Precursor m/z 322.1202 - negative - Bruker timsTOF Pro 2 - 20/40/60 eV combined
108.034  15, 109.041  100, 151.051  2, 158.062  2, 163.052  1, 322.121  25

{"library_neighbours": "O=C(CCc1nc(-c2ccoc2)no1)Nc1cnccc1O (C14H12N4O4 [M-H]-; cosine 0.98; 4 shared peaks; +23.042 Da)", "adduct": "[M-H]-", "candidate_formulas": "C18H17N3O3 (+1.5 ppm), C11H14FN9O2 (+6.3 ppm), C14H13N9O (+9.8 ppm); 43 CHNOPSFCl formulas within 10 ppm", "formula": "C18H17N3O3", "fragments": "109.041 C5H5N2O-; 108.034 C5H4N2O-", "rdbe": "12", "smiles": "n1ccc(O)c(NC(=O)CCCc2ncc(-c3ccccc3)o2)c1"}
